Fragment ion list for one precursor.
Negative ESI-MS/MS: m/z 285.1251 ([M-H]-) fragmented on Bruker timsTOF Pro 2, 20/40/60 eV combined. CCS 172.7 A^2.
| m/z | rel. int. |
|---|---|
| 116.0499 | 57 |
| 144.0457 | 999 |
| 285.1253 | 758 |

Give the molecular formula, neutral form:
C16H18N2O3
Propose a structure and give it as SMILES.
C1(C)(NC(=O)c2cc3ccccc3c(=O)[nH]2)CCOCC1
